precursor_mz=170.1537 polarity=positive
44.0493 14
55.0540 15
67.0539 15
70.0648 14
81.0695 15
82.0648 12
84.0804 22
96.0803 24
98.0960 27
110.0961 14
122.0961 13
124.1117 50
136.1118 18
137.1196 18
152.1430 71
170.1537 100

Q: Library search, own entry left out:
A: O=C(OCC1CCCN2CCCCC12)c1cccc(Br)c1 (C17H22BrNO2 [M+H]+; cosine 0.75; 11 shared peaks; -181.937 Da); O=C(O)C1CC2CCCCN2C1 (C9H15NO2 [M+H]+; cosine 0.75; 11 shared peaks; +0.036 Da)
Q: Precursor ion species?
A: [M+H]+
Q: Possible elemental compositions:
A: C10H19NO (-1.4 ppm)
Q: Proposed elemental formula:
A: C10H19NO
Q: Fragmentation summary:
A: 152.1430 C10H18N+; 137.1196 C9H15N+; 136.1118 C9H14N+; 124.1117 C8H14N+; 98.0960 C6H12N+; 96.0803 C6H10N+; 84.0804 C5H10N+; 81.0695 C6H9+
Q: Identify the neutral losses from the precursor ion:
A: H2O (water) to 152.1430
Q: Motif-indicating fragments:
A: 84.0804 = tetrahydropyridinium (piperidine type)
Q: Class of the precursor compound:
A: Alkaloids and derivatives > Lupin alkaloids
Q: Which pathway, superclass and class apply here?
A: Alkaloids / Lysine alkaloids
Q: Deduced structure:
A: OCC1CCCN2CCCCC12
Q: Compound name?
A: Lupinine
Q: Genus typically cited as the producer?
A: Lupinus
Q: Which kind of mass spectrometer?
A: Orbitrap ID-X
Q: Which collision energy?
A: NCE 60%
